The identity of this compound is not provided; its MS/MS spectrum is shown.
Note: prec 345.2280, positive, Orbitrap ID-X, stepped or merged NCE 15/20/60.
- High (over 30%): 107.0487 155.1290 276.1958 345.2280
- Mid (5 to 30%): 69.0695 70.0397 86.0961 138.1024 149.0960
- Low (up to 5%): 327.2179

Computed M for [M+H]+: 345.2280 - 1.0073 = 344.2207
Tolerance 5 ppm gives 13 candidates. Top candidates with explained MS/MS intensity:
C19H28N4O2 -1.5 ppm, 100%
C12H25FN10O +3.0 ppm, 86%
C16H29FN4O3 -4.8 ppm, 100%
Parsimony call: C19H28N4O2 (-1.5 ppm, RDBE 8) beats C16H29FN4O3, which covers the fragments equally but needs more heteroatom kinds.
The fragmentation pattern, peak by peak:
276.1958 C17H26NO2+, loss of C2H3N3
155.1290 C7H15N4+, loss of C12H14O2
149.0960 C10H13O+, loss of C9H16N4O
138.1024 C7H12N3+, loss of C12H17NO2
107.0487 C7H7O+, loss of C12H22N4O; hydroxybenzyl
86.0961 C5H12N+, loss of C14H17N3O2
70.0397 C2H4N3+, loss of C17H25NO2
69.0695 C5H9+, loss of C14H20N4O2
Spectrum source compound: CCCOc1ccc(CCC(=O)NC(Cn2nccn2)C(C)C)cc1, C19H28N4O2.
